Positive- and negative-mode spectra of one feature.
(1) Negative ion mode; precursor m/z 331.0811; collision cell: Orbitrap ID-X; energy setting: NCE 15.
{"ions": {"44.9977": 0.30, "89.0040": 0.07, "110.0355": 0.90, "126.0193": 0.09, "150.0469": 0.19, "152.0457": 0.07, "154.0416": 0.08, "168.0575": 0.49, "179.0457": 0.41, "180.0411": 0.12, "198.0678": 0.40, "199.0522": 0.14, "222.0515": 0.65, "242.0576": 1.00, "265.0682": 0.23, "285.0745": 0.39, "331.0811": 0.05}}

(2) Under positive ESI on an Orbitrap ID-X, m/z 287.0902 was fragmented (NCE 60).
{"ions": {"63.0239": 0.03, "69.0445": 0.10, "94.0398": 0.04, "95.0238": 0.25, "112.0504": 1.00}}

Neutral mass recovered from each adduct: 286.0829 from 331.0811 as [M+HCOO]-, 286.0829 from 287.0902 as [M+H]+.
Give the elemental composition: C9H11FN6O4
Determine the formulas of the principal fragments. from the [M+HCOO]- precursor, 242.0576 C9H9FN3O4-, 222.0515 C9H8N3O4-, 198.0678 C8H9FN3O2-, 168.0575 C7H7FN3O-, 110.0355 C4H4N3O-
Output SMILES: [N-]=[N+]=NC1(CO)OC(n2ccc(N)nc2=O)C(F)C1O
Putative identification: Azvudine
